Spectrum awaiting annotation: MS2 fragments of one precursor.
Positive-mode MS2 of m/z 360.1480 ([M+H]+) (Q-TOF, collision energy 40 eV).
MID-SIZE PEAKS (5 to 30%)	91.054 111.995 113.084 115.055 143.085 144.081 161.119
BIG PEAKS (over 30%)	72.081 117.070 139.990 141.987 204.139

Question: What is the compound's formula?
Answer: C19H22ClN3O2
Question: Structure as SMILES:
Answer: CCN1CCOC(CNC(=O)c2ccncc2Cl)C1c1ccccc1
